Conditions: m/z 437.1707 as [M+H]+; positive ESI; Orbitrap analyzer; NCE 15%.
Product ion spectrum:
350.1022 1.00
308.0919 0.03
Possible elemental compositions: C22H26F2N2O3S (+0.5 ppm), C18H29ClF4O5 (-1.2 ppm), C11H27Cl2FN10O3 (+1.3 ppm), C18H25F4N4O2P (-3.9 ppm); 105 CHNOPSFCl formulas within 5 ppm
Empirical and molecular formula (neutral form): C22H26F2N2O3S
What's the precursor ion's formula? C22H27F2N2O3S+
Substructures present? amide, tertiary amine, benzene ring, morpholine, thiophene
Structure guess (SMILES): C(C)(=O)Nc1sc2c(c1C(c1ccc(OC(F)F)cc1)N1CCOCC1)CCCC2
